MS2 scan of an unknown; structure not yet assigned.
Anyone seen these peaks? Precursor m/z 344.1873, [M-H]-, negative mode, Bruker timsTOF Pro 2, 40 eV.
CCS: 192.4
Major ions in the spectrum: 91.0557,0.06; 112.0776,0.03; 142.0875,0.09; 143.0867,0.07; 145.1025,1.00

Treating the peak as [M-H]- leaves a neutral of 344.1873 + 1.0073 = 345.1946 Da.
The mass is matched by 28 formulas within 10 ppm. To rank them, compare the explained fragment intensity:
C13H27N7O2S -0.3 ppm, 98%
C20H27NO4 +1.6 ppm, 98%
C14H28N5O3P +4.6 ppm, 98%
C13H24FN7O3 +6.1 ppm, 98%
C16H23N7O2 +9.4 ppm, 98%
Fragment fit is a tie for C20H27NO4 and C16H23N7O2. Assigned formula C20H27NO4 (+1.6 ppm, RDBE 8).
Annotated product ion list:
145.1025 C11H13-, loss of C9H13NO4
143.0867 C11H11-, loss of C9H15NO4
142.0875 C7H12NO2-, loss of C13H14O2
91.0557 C7H7-, loss of C13H19NO4
Structure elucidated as CC1(C(=O)N2CCC(Cc3ccccc3C(=O)O)CC2)CCCOC1; its formula is C20H27NO4.
